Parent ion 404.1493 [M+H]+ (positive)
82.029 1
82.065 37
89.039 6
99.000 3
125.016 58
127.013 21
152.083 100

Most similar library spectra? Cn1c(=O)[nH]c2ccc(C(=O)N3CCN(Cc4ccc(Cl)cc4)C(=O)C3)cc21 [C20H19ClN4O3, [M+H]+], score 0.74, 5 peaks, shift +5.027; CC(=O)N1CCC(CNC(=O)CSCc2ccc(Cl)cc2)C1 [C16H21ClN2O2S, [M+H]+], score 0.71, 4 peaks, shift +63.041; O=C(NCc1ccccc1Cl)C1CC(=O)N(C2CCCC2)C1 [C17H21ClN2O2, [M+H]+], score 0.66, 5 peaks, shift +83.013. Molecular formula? C19H22ClN5O3. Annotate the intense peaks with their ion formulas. 152.083 C7H10N3O+; 125.016 C7H6Cl+; 82.065 C5H8N+. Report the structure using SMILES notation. O=C(Cn1nc2n(c1=O)CCCC2)N1CCN(Cc2ccc(Cl)cc2)C(=O)C1. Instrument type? Bruker timsTOF Pro 2. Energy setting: 60 eV. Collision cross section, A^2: 196.8.
